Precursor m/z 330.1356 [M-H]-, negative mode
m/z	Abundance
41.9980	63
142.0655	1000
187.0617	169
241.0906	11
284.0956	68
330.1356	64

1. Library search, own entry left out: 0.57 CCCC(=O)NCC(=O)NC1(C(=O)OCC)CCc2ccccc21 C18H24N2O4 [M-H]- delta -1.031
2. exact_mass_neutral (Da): 331.1433
3. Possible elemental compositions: C19H17N5O (-1.3 ppm), C9H23FN5O5P (+2.4 ppm), C12H23F2NO7 (-4.2 ppm), C9H26N5O4PS (-4.3 ppm); 22 CHNOPSFCl formulas within 5 ppm
4. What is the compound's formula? C19H17N5O
5. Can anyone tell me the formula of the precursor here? C19H16N5O-
6. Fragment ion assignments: 187.0617 C9H7N4O-; 142.0655 C10H8N-; 41.9980 CNO-
7. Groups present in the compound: urea, benzene ring, pyridine
8. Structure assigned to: 1-naphthalen-1-yl-3-[2-([1,2,4]triazolo[4,3-a]pyridin-3-yl)ethyl]urea
9. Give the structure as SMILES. O=C(NCCc1nnc2ccccn12)Nc1cccc2ccccc12
10. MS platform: Orbitrap ID-X
11. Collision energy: 15% (normalized)
